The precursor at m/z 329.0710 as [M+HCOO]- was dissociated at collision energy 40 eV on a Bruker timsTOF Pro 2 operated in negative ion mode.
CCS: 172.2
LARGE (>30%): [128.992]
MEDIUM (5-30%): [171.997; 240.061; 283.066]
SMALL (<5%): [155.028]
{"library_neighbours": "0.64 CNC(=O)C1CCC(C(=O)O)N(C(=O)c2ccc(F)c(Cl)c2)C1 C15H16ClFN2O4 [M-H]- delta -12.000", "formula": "C13H14ClFN2O2", "fragments": "283.066 C13H13ClFN2O2-; 240.061 C12H12ClFNO-; 171.997 C7H4ClFNO-; 128.992 C6H3ClF-", "neutral_losses": "CH2O2 (formic acid from the adduct) to 283.066", "groups": "amide; benzene ring; pyrrolidine; aryl fluoride; aryl chloride", "name": "(3S,4S)-1-(4-chloro-3-fluorobenzoyl)-4-methylpyrrolidine-3-carboxamide", "smiles": "CC1CN(C(=O)c2ccc(Cl)c(F)c2)CC1C(N)=O"}
